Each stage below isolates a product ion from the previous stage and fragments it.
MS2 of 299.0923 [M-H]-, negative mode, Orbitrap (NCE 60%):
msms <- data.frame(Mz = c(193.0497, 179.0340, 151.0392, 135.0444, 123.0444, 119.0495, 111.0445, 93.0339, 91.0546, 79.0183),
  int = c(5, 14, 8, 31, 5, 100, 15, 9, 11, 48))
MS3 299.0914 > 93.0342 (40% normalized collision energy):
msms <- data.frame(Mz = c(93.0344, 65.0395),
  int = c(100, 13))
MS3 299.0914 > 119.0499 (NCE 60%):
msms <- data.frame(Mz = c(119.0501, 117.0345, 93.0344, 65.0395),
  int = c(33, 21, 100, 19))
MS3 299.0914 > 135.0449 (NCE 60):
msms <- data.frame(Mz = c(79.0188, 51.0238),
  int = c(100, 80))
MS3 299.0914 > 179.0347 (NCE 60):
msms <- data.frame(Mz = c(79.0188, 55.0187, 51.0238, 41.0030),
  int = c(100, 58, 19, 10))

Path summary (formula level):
C17H15O5- -(C11H10O4)-> C6H5O-
C17H15O5- -(C9H8O4)-> C8H7O-
C17H15O5- -(C9H8O3)-> C8H7O2-
C17H15O5- -(C8H8O)-> C9H7O4-
What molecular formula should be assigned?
C17H16O5
Can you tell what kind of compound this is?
Phenylpropanoids and polyketides > Flavonoids > Flavans
Where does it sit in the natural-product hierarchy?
Shikimates and Phenylpropanoids > Flavonoids > Flavanones
Best-matching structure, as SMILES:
Cc1c(O)c(C)c2c(c1O)C(=O)CC(c1ccc(O)cc1)O2
Library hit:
Farrerol
